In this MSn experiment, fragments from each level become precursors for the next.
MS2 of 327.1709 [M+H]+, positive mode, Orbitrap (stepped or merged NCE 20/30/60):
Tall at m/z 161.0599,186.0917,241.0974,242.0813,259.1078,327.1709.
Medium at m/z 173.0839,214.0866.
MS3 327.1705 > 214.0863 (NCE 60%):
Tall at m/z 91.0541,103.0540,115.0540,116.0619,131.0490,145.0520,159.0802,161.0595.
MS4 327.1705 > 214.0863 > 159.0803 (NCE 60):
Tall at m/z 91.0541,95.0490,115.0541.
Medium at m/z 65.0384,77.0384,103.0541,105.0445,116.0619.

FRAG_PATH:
C19H23N2O3+ -(C6H11NO)-> C13H12NO2+ -(C2HNO)-> C11H11O+
Formula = C19H22N2O3
Smiles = CC1Cc2cc(-c3cc(CC(=O)NC4CCCC4)no3)ccc2O1
